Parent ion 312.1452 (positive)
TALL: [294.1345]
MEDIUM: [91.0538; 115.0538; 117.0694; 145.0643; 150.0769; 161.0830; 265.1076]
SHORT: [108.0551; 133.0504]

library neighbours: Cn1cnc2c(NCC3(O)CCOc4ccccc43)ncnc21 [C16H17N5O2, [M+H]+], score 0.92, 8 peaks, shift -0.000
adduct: [M+H]+
candidate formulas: C16H17N5O2 (-1.0 ppm), C13H21ClF3N3 (+1.0 ppm), C11H20F3N5S (-3.9 ppm), C10H23Cl2N7 (-4.1 ppm); 14 CHNOPSFCl formulas within 5 ppm
formula: C16H17N5O2
fragments: 294.1345 C16H16N5O+, 265.1076 C15H13N4O+, 150.0769 C6H8N5+, 145.0643 C10H9O+, 133.0504 C6H5N4+, 117.0694 C9H9+, 115.0538 C9H7+, 91.0538 C7H7+
instrument: Orbitrap ID-X
collision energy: merged NCE 15/20/60
